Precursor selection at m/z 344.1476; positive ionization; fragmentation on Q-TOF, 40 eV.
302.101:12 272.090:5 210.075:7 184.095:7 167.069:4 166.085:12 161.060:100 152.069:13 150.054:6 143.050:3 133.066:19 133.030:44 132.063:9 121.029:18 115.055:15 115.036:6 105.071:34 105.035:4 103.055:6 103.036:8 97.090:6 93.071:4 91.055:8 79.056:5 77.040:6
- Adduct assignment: [M+H]+
- exact_mass_neutral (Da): 343.1395
- Possible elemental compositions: C17H20F3NO3 (+2.3 ppm), C17H23F2NO2S (-4.2 ppm), C15H25N3O2S2 (+4.4 ppm), C20H25NS2 (-7.3 ppm); 54 CHNOPSFCl formulas within 10 ppm
- Molecular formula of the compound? C17H20F3NO3
- How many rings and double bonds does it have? 7
- Deduced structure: C=CCOc1ccccc1C(=O)N1CCC(OC)(C(F)(F)F)CC1
